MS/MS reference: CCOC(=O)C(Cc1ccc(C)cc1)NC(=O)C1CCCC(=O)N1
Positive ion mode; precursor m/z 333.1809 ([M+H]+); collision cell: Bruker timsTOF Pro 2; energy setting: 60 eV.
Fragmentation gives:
# mass	Relative	Annotation
134.097	100.0	C9H12N+
119.074	39.7
118.065	14.2
117.070	51.7	C9H9+
115.054	25.3	C9H7+
107.086	9.9	C8H11+
105.070	20.6	C8H9+
98.060	38.8	C5H8NO+
93.070	5.3	C7H9+
91.054	16.6	C7H7+
CCS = 204.4
